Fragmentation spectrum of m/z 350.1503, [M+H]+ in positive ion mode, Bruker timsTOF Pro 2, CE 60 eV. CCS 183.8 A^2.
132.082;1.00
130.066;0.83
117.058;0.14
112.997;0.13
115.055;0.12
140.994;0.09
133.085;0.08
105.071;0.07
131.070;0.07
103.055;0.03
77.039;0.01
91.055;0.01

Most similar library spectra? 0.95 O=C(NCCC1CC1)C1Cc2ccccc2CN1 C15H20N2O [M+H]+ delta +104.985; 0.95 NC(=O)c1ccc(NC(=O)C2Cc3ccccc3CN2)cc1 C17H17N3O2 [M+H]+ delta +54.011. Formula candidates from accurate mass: C20H19N3O3 (+1.1 ppm), C12H20F5N3O3 (+1.5 ppm), C10H20FN9O2S (-4.1 ppm), C18H16FN7 (-6.0 ppm); 65 CHNOPSFCl formulas within 10 ppm. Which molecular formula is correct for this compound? C20H19N3O3. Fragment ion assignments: 132.082 C9H10N+, 130.066 C9H8N+, 117.058 C8H7N+, 115.055 C9H7+, 105.071 C8H9+. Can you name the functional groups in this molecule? amide, methoxy, benzene ring. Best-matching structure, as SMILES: COc1cccc(-c2noc(C3Cc4ccccc4CN3C(C)=O)n2)c1. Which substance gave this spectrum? 1-{3-[3-(3-methoxyphenyl)-1,2,4-oxadiazol-5-yl]-1,2,3,4-tetrahydroisoquinolin-2-yl}ethan-1-one.
